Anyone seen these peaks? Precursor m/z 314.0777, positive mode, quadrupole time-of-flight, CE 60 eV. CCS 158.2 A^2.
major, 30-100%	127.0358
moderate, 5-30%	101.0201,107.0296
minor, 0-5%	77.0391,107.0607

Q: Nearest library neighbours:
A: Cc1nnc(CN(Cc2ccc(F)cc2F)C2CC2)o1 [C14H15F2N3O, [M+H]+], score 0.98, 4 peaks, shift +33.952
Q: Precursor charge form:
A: [M+H]+
Q: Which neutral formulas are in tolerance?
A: C21H9F2N (+0.4 ppm), C13H13F2N3O2S (+2.5 ppm), C14H16ClNO5 (-4.1 ppm), C10H17ClF5NS (+4.4 ppm), C10H17FNO7P (-7.2 ppm); 58 CHNOPSFCl formulas within 10 ppm
Q: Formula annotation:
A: C13H13F2N3O2S
Q: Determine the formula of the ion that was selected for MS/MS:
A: C13H14F2N3O2S+
Q: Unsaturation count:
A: 8
Q: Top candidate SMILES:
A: Cc1cc(C)nc(NS(=O)(=O)Cc2ccc(F)cc2F)n1
Q: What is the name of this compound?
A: 1-(2,4-difluorophenyl)-N-(4,6-dimethylpyrimidin-2-yl)methanesulfonamide
